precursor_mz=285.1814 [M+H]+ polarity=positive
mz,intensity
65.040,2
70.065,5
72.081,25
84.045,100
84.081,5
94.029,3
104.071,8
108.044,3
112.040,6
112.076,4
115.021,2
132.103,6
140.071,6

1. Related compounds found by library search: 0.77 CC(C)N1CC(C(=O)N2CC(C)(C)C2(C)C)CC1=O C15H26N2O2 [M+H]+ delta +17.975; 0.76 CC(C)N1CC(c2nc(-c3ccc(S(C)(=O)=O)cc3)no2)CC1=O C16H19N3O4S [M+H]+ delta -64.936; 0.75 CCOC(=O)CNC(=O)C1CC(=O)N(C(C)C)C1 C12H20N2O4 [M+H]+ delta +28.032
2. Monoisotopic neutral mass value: 284.1736
3. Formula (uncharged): C14H24N2O4
4. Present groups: ester, amide, lactam
5. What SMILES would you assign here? CCOC(=O)CN(CC)C(=O)C1CC(=O)N(C(C)C)C1
6. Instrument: Bruker timsTOF Pro 2
7. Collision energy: 60 eV
8. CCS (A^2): 168.0
